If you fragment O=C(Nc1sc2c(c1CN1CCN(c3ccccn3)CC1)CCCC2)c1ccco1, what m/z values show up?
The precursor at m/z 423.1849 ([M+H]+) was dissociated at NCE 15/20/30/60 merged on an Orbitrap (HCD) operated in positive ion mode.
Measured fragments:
mz int ion
164.118 999 C9H14N3+
192.048 731 C10H10NOS+
260.074 573 C14H14NO2S+
95.012 507 C5H3O2+
121.076 321 C7H9N2+
423.184 163 C23H27N4O2S+
232.079 102 C13H14NOS+
214.068 37 C13H12NS+
122.006 34
